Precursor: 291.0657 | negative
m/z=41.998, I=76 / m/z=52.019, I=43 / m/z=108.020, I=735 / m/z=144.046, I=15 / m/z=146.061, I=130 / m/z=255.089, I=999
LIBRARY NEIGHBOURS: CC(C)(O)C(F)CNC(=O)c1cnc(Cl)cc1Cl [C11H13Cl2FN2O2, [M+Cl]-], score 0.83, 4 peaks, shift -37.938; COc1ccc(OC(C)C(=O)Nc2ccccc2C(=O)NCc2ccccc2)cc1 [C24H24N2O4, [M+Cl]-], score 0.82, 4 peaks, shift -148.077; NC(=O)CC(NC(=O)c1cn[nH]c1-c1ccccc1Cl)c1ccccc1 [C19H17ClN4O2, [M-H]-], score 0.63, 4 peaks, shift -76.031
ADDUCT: [M+Cl]-
FORMULA: C13H12N4O2
FRAGMENTS: 255.089 C13H11N4O2-; 146.061 C9H8NO-; 108.020 C4H2N3O-
GROUPS: amide, lactam, benzene ring, pyrazole
SMILES: O=C1CCc2cc(C(=O)Nc3ccn[nH]3)ccc2N1
INSTRUMENT: Orbitrap ID-X, MSn scans merged into one pseudo-MS2
COLLISION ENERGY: stepped or merged NCE 15/20/40/60
